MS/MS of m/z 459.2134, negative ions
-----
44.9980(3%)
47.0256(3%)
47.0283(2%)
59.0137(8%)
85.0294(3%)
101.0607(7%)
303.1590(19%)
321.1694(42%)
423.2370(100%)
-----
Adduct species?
[M+Cl]-
Monoisotopic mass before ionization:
424.2461
Formulas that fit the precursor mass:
C16H33FN6O6 (-1.3 ppm), C18H37ClN4O5 (-2.9 ppm), C14H33ClF4N8 (-3.0 ppm), C23H36O7 (-5.0 ppm); 36 CHNOPSFCl formulas within 5 ppm
What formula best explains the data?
C23H36O7
Which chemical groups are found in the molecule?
carboxylic acid, ester, alcohol
Identify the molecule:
pravastatin
Give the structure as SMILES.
CCC(C)C(=O)OC1CC(O)C=C2C=CC(C)C(CCC(O)CC(O)CC(=O)O)C21
Usual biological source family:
Trichocomaceae
Instrument:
Orbitrap ID-X
Which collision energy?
20% (normalized)
